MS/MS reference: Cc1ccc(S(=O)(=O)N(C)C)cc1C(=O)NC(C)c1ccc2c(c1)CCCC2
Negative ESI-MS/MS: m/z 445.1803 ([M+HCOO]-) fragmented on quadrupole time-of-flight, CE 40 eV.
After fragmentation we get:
[64.9707,4] <HO2S->
[108.0127,98] <C2H6NO2S->
[198.0595,100] <C9H12NO2S->
[356.1342,3] <C20H22NO3S->
[399.1756,64] <C22H27N2O3S->
CCS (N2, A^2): 208.0
